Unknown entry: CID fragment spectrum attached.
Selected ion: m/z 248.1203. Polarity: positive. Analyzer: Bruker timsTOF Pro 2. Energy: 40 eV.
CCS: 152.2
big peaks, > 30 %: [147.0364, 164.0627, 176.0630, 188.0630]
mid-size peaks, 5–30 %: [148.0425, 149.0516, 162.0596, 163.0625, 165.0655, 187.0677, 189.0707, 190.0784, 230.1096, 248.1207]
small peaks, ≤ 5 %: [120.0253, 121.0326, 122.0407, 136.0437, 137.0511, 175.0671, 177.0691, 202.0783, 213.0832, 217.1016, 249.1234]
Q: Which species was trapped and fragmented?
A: [M+H]+
Q: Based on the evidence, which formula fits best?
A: C13H14FN3O
Q: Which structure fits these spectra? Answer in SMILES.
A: OCC1CCCN1c1ncnc2ccc(F)cc12
Q: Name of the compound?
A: [1-(6-fluoroquinazolin-4-yl)pyrrolidin-2-yl]methanol
